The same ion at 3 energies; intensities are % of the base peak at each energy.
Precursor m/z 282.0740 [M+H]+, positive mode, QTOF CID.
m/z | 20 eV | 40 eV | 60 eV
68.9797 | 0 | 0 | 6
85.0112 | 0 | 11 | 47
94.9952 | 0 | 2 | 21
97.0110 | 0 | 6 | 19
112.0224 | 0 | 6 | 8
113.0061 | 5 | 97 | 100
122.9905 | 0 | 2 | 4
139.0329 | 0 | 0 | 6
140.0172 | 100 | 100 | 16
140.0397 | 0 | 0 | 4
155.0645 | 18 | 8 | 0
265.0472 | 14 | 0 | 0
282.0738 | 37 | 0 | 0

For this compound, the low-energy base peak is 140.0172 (C6H6NOS+) and the high-energy base peak is 113.0061 (C5H5OS+).
Exercise: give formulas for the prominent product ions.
265.0472 C12H13N2OS2+, 155.0645 C7H11N2S+, 140.0172 C6H6NOS+, 113.0061 C5H5OS+, 97.0110 C5H5S+, 94.9952 C5H3S+, 85.0112 C4H5S+
So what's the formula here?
C12H15N3OS2
Name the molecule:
5-({[5-(propan-2-yl)-1,3-thiazol-2-yl]amino}methyl)thiophene-3-carboxamide
Propose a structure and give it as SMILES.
CC(C)c1cnc(NCc2cc(C(N)=O)cs2)s1
